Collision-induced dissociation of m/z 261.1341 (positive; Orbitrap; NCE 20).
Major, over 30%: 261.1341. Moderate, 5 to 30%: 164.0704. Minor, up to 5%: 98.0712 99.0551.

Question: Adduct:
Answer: [M+H]+
Question: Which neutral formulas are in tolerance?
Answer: C10H20ClF3N2 (+0.4 ppm), C8H17ClN8 (+1.4 ppm), C13H16N4O2 (-1.9 ppm), C8H16F4N4O (+3.1 ppm), C12H20O6 (+3.2 ppm); 6 CHNOPSFCl formulas within 5 ppm
Question: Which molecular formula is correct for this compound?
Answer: C13H16N4O2
Question: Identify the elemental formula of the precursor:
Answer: C13H17N4O2+
Question: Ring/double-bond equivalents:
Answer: 8
Question: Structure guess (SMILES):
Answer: CC(C)c1cc(C(=O)Nc2ccnn2C)cc(=O)[nH]1
Question: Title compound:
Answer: 2-hydroxy-N-(1-methyl-1H-pyrazol-5-yl)-6-(propan-2-yl)pyridine-4-carboxamide
